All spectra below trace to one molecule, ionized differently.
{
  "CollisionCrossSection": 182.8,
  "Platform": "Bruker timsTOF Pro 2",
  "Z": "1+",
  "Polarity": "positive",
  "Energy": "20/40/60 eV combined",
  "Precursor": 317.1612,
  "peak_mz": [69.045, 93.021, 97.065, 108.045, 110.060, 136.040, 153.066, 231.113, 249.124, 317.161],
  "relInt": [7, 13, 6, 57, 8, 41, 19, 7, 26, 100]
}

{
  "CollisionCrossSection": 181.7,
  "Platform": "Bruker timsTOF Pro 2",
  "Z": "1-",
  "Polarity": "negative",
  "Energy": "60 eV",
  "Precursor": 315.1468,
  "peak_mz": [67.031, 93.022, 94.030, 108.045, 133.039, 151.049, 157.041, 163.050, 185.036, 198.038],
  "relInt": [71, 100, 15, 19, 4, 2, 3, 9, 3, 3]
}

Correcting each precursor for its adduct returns 316.1539 from 317.1612 as [M+H]+; 316.1541 from 315.1468 as [M-H]-.
Formula: C16H20N4O3
Fragments: from the [M-H]- precursor, 163.050 C8H7N2O2-; 133.039 C7H5N2O-; 108.045 C6H6NO-; 94.030 C5H4NO-; 67.031 C3H3N2-
Smiles: COc1cncc(C(=O)NC2CC(Cn3ccnc3)CC2O)c1
